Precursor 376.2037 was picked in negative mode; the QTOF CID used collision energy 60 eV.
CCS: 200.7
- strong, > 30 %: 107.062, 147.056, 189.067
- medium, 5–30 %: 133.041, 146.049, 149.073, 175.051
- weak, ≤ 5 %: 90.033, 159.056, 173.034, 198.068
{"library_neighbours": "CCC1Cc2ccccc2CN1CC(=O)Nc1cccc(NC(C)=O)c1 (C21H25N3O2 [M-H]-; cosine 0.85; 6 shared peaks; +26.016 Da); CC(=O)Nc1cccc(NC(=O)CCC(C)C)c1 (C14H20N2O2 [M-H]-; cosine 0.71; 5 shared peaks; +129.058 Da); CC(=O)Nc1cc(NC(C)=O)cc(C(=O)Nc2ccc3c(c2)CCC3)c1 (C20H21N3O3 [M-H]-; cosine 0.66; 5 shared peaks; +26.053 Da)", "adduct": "[M-H]-", "neutral_mass": "377.2103", "formula": "C23H27N3O2", "precursor_ion": "C23H26N3O2-", "fragments": "189.067 C10H9N2O2-; 149.073 C8H9N2O-; 147.056 C8H7N2O-; 133.041 C7H5N2O-; 107.062 C6H7N2-", "name": "2-[cyclopropyl(1,2,3,4-tetrahydronaphthalen-1-yl)amino]-N-(3-acetamidophenyl)acetamide", "smiles": "CC(=O)Nc1cccc(NC(=O)CN(C2CC2)C2CCCc3ccccc32)c1"}
